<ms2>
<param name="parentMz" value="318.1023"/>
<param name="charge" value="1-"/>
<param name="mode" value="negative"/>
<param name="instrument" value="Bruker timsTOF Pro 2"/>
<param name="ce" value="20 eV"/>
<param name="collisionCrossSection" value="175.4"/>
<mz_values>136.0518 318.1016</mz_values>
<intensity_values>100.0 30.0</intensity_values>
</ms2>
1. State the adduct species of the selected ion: [M-H]-
2. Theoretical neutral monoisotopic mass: 319.1088
3. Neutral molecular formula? C16H18ClN3O2
4. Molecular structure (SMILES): Cc1n[nH]c(NC(=O)c2c(Cl)cccc2OCC2CC2)c1C
5. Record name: 2-chloro-6-(cyclopropylmethoxy)-N-(3,4-dimethyl-1H-pyrazol-5-yl)benzamide
